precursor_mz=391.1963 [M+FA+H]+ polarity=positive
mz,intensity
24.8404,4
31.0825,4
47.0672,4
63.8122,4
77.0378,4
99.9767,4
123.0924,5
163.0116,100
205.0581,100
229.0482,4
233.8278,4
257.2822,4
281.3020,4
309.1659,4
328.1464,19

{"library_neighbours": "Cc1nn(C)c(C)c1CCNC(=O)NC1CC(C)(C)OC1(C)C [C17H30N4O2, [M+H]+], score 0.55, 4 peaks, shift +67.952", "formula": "C16H23F3N4O", "rdbe": "6", "groups": "amide, tertiary amine, pyrrolidine, pyrazole, trifluoromethyl", "smiles": "CC(C)n1ncc(C(=O)N2CCCN3CCCC3C2)c1C(F)(F)F", "instrument": "Bruker timsTOF Pro 2", "collision_energy": "40 eV", "ccs": "189.6"}
